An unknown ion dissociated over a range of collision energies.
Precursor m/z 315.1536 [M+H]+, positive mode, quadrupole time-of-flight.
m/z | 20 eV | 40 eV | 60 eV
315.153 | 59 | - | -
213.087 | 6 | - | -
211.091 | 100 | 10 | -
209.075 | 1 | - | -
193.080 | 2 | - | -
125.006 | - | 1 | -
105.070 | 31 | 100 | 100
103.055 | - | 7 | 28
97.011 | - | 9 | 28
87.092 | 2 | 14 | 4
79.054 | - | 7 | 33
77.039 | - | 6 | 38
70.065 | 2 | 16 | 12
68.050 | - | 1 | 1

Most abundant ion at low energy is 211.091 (C10H15N2OS+); at high energy it is 105.070 (C8H9+).
{"fragments": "211.091 C10H15N2OS+; 105.070 C8H9+; 103.055 C8H7+; 97.011 C5H5S+; 87.092 C4H11N2+; 79.054 C6H7+; 77.039 C6H5+; 70.065 C4H8N+", "formula": "C18H22N2OS", "smiles": "CC(c1ccccc1)N1CCC(NC(=O)Cc2cccs2)C1"}
